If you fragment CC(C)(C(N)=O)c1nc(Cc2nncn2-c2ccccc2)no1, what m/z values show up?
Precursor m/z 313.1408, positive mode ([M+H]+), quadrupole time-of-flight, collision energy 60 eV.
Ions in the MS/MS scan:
198.078   49 <C10H8N5+>
171.067   56
158.072   76 <C9H8N3+>
156.056   55 <C9H6N3+>
146.072   71 <C8H8N3+>
131.061   51
104.050   46
77.039   100 <C6H5+>
CCS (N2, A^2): 172.7
